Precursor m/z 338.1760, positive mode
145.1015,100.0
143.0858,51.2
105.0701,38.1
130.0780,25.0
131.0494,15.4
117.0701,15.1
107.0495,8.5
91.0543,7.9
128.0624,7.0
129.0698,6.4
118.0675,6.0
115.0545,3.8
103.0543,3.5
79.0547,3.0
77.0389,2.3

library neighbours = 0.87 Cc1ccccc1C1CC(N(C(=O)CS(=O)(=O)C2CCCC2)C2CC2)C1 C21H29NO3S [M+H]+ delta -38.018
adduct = [M+H]+
neutral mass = 337.1678
formula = C21H23NO3
precursor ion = C21H24NO3+
diagnostic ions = 91.0543 = benzyl/tropylium
smiles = Cc1cccc(CC2CN(C(=O)CC(C(=O)O)c3ccccc3)C2)c1
instrument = Bruker timsTOF Pro 2
collision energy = 40 eV
ccs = 179.9
